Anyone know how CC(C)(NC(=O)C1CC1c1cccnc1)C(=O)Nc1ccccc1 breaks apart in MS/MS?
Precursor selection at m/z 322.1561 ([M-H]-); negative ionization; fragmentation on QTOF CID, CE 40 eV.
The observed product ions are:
peakList = [(92.0507, 100, "C6H6N-"), (116.0498, 2, "C8H6N-"), (118.0663, 5, "C8H8N-"), (160.0769, 6, "C10H10NO-"), (161.0720, 3, "C9H9N2O-"), (177.1034, 15, "C10H13N2O-")]
Ion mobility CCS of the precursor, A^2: 188.4
